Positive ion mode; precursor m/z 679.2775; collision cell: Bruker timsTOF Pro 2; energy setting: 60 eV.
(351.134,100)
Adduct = [2M+Na]+
Formula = C16H17FN6O
Precursor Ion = C32H34F2N12NaO2+
Rdbe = 11
